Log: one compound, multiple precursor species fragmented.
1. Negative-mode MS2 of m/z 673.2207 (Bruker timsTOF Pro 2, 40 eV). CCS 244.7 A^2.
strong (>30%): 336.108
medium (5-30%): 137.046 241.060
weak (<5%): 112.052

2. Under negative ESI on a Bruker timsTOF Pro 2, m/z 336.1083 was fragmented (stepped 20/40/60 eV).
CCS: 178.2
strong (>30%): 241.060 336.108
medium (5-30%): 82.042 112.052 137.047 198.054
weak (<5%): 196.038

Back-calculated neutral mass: 337.1140 from 673.2207 as [2M-H]-; 337.1156 from 336.1083 as [M-H]-.
Formula: C15H14F3N5O
Fragments: from the [2M-H]- precursor, 336.108 C15H13F3N5O-; 241.060 C11H8F3N2O-; 137.046 C5H5N4O-
Smiles: Cc1nc(CNC(=O)c2cc3cc(C(F)(F)F)ccc3n2C)n[nH]1
